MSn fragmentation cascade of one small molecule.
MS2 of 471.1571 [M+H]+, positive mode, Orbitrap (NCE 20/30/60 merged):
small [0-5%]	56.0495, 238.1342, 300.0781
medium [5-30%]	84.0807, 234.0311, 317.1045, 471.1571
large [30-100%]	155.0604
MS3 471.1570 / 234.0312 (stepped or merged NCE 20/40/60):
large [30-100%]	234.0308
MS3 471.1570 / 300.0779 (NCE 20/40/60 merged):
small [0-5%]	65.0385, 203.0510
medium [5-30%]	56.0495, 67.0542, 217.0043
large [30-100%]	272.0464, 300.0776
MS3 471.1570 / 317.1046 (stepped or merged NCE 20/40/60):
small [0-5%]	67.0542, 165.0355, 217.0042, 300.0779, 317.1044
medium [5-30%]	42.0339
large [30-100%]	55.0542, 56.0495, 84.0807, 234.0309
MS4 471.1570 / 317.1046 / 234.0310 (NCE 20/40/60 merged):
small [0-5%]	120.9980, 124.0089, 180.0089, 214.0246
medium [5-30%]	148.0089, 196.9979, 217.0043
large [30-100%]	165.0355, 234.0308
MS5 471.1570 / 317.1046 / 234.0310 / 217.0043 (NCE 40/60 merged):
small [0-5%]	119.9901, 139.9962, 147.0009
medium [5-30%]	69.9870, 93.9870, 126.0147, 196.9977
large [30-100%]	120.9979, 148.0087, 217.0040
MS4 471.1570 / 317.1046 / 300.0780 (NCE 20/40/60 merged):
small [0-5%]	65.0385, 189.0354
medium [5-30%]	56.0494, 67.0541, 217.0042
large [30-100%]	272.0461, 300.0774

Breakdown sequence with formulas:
C23H22F3N6S+, minus C15H15N3 gives C8H7F3N3S+
C23H22F3N6S+, minus C10H9N3 gives C13H13F3N3S+
C23H22F3N6S+, minus C10H6N2 gives C13H16F3N4S+, minus C5H9N gives C8H7F3N3S+, minus H3N gives C8H4F3N2S+
C23H22F3N6S+, minus C10H6N2 gives C13H16F3N4S+, minus H3N gives C13H13F3N3S+
1. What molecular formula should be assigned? C23H21F3N6S
2. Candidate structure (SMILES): N1(Cc2ccc3[nH]c(C#N)cc3c2)CCC(Nc2ncnc3sc(CC(F)(F)F)cc23)CC1
